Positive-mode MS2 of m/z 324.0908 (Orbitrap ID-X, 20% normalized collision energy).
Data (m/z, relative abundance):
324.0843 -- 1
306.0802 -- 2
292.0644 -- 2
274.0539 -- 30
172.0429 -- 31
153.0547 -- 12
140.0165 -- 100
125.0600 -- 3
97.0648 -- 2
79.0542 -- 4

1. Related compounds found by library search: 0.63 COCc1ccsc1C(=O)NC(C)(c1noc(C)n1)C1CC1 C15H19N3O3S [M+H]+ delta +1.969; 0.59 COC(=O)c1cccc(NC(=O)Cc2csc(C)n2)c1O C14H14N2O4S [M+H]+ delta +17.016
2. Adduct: [M+H]+
3. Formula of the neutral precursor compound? C15H17NO5S
4. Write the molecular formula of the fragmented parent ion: C15H18NO5S+
5. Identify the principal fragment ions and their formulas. 274.0539 C14H12NO3S+; 172.0429 C7H10NO2S+; 140.0165 C6H6NOS+
6. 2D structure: COC(=O)c1cc(C)sc1NC(=O)C1CC=CCC1C(=O)O
